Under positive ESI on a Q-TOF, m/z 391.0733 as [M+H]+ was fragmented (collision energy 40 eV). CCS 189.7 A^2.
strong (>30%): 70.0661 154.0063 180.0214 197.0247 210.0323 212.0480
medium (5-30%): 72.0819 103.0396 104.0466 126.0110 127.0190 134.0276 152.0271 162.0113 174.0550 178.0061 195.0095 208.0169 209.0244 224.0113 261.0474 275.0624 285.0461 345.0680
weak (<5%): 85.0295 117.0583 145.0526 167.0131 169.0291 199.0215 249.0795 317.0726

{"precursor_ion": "C15H20ClN2O6S+", "fragments": "212.0480 C10H11ClNO2+; 210.0323 C10H9ClNO2+; 180.0214 C9H7ClNO+; 154.0063 C7H5ClNO+; 70.0661 C4H8N+", "diagnostic_ions": "70.0661 = pyrrolinium (proline/pyrrolidine immonium)", "formula": "C15H19ClN2O6S", "smiles": "COC(C)(C(=O)O)C(=O)Nc1ccc(Cl)c(S(=O)(=O)N2CCCC2)c1", "name": "2-{[4-chloro-3-(pyrrolidine-1-sulfonyl)phenyl]carbamoyl}-2-methoxy-2-methylacetic acid"}
